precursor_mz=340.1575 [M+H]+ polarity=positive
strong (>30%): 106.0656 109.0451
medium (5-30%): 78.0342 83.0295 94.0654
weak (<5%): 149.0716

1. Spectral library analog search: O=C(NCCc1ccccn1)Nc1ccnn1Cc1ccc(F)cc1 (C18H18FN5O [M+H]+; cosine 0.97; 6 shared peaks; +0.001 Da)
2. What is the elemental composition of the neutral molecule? C18H18FN5O
3. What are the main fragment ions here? 149.0716 C8H9N2O+, 109.0451 C7H6F+, 106.0656 C7H8N+, 94.0654 C6H8N+, 78.0342 C5H4N+
4. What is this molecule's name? 3-{1-[(2-fluorophenyl)methyl]-1H-pyrazol-5-yl}-1-[2-(pyridin-2-yl)ethyl]urea
5. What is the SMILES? O=C(NCCc1ccccn1)Nc1ccnn1Cc1ccccc1F
6. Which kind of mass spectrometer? Bruker timsTOF Pro 2
7. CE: 60 eV
8. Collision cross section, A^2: 176.1
